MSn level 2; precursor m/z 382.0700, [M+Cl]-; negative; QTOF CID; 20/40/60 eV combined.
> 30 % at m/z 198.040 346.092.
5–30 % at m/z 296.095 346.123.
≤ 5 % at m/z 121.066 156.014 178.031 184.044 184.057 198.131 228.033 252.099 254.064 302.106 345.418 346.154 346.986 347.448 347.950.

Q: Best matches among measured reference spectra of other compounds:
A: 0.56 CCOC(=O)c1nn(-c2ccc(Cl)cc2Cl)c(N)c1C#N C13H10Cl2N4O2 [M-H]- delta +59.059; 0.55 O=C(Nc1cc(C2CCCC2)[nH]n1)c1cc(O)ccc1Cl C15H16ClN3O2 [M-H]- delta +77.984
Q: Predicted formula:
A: C15H19F2NO4S
Q: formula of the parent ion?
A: C15H19ClF2NO4S-
Q: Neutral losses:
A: ClH (hydrogen chloride) to 346.092
Q: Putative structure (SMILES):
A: CC1(C)C(CNS(=O)(=O)c2ccc(CCC(=O)O)cc2)C1(F)F
